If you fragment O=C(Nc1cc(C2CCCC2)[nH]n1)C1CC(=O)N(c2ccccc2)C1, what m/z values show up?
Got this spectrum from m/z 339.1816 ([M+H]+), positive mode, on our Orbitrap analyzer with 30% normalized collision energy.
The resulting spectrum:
peak_mz	INTENSITY	assignment
106.0652	0.253	C7H8N+
152.1184	0.073	C8H14N3+
166.0613	0.038	C7H8N3O2+
188.0709	0.029	C11H10NO2+
206.1291	0.134	C11H16N3O+
234.1241	1.000	C12H16N3O2+
